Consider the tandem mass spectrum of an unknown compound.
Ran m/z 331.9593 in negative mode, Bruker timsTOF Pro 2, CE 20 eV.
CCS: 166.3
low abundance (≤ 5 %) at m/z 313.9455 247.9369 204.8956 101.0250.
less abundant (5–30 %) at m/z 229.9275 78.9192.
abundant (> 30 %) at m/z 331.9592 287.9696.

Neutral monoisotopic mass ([M-H]-): 331.9593 + 1.0073 = 332.9666 Da
The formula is C11H12BrNO4S (-1.4 ppm, RDBE 6).
Key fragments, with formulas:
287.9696 C10H11BrNO2S-, loss of carbon dioxide (CO2)
229.9275 C7H5BrNOS-, loss of C4H6O3
78.9192 Br-, loss of C11H11NO4S; bromide
Observed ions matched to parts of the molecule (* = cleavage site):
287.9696 *CC1COCCN1C(=O)c1csc(Br)c1
229.9275 *CCN(*)C(=O)c1csc(Br)c1
On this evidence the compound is 2-[4-(5-bromothiophene-3-carbonyl)morpholin-3-yl]acetic acid (C11H12BrNO4S), SMILES O=C(O)CC1COCCN1C(=O)c1csc(Br)c1.
